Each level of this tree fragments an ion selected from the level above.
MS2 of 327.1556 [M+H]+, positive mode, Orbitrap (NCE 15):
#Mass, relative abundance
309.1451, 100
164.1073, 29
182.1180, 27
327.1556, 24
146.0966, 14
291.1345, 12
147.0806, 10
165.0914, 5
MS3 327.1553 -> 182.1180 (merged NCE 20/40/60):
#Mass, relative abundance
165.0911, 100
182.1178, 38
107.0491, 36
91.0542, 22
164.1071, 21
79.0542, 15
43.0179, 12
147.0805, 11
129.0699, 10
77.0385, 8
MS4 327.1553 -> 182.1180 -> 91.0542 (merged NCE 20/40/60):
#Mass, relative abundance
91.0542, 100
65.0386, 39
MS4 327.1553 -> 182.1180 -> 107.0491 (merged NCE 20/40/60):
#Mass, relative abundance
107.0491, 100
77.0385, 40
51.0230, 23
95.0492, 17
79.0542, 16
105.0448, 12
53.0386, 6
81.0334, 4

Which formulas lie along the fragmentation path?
C15H23N2O6+ -(C5H7NO4)-> C10H16NO2+ -(C3H9NO2)-> C7H7+
C15H23N2O6+ -(C5H7NO4)-> C10H16NO2+ -(C3H9NO)-> C7H7O+
1. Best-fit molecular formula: C15H22N2O6
2. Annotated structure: CC(NC(=O)C(N)CC(O)C(=O)O)C(O)C12CC1CC=CC2=O
